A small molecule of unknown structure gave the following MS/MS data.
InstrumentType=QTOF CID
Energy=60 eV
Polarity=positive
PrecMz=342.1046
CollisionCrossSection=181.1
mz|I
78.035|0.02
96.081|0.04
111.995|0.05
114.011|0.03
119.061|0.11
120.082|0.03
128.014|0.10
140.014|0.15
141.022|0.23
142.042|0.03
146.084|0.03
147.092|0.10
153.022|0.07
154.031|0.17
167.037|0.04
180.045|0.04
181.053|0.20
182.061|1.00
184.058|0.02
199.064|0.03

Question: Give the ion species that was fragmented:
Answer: [M+H]+
Question: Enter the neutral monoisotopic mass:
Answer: 341.0965
Question: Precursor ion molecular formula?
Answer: C15H21ClN3O2S+
Question: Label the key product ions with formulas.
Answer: 181.053 C9H10ClN2+; 153.022 C7H6ClN2+; 141.022 C6H6ClN2+; 119.061 C7H7N2+; 111.995 C5H3ClN+
Question: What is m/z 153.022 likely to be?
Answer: C7H6ClN2+
Question: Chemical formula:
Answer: C15H20ClN3O2S
Question: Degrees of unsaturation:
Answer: 7
Question: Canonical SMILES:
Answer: CC1=CCN(c2ncc(S(=O)(=O)N3CCCC3)cc2Cl)CC1
